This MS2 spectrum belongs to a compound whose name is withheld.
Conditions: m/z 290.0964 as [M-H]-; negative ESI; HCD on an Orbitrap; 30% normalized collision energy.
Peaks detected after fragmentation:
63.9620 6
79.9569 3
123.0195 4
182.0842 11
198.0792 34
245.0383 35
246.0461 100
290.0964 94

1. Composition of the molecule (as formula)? C14H17N3O2S
2. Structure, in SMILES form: CN(C)S(=O)(=O)c1ccc(NCc2ccccc2)nc1
